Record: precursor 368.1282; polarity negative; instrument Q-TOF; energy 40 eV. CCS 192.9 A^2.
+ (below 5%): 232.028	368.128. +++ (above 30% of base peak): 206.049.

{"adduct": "[M-H]-", "neutral_mass": "369.1356", "formula": "C19H20ClN5O", "fragments": "232.028 C11H7ClN3O-; 206.049 C10H9ClN3-", "rdbe": "12", "smiles": "Cc1[nH]nc(NC(=O)C2CCn3c(cnc3C)C2)c1-c1ccc(Cl)cc1", "name": "N-[4-(4-chlorophenyl)-5-methyl-1H-pyrazol-3-yl]-3-methyl-5H,6H,7H,8H-imidazo[1,5-a]pyridine-7-carboxamide"}
